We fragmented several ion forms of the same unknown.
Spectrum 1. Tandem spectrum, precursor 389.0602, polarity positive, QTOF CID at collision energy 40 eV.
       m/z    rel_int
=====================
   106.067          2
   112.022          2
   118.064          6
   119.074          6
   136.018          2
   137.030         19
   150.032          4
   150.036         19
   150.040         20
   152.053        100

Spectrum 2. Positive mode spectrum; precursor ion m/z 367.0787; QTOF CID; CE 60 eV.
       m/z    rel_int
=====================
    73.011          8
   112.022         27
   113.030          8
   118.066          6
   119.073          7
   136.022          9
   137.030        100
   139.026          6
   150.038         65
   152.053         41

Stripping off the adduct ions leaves 366.0710 from 389.0602 as [M+Na]+; 366.0714 from 367.0787 as [M+H]+.
Question: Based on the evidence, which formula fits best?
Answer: C16H18N2O4S2
Question: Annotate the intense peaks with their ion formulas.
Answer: from the [M+H]+ precursor, 152.053 C8H10NS+; 150.038 C8H8NS+; 137.030 C7H7NS+; 136.022 C7H6NS+; 112.022 C5H6NS+
Question: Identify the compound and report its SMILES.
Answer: Cc1cnc(C(NS(=O)(=O)c2cccc3c2OCCO3)C2CC2)s1
Question: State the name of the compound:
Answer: N-[cyclopropyl(5-methyl-1,3-thiazol-2-yl)methyl]-2,3-dihydro-1,4-benzodioxine-5-sulfonamide
